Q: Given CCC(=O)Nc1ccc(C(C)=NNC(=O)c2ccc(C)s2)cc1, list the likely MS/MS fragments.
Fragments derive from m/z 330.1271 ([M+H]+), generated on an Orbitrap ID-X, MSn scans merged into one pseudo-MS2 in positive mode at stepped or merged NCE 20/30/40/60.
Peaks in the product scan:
189.102 = 100 = C11H13N2O+; 65.038 = 46; 330.127 = 28 = C17H20N3O2S+; 92.049 = 12 = C6H6N+; 125.005 = 11 = C6H5OS+; 133.076 = 11 = C8H9N2+; 134.060 = 10 = C8H8NO+; 93.033 = 10; 148.076 = 8 = C9H10NO+; 57.033 = 8 = C3H5O+;
53.039 = 6; 94.065 = 6 = C6H8N+; 232.108 = 4 = C12H14N3O2+; 120.081 = 3 = C8H10N+; 91.054 = 3; 77.038 = 2 = C6H5+
